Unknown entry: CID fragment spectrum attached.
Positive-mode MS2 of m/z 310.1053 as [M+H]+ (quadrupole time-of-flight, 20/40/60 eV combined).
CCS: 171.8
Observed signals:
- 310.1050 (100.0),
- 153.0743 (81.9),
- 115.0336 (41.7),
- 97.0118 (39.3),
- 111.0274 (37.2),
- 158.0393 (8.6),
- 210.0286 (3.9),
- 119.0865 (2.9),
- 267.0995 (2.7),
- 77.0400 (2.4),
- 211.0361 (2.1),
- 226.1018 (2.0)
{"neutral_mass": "309.0970", "fragments": "158.0393 C5H8N3OS+, 153.0743 C9H13S+, 115.0336 C4H7N2S+, 97.0118 C5H5S+", "formula": "C14H19N3OS2", "smiles": "CCc1nnsc1C(=O)NC(c1cccs1)C(C)(C)C"}
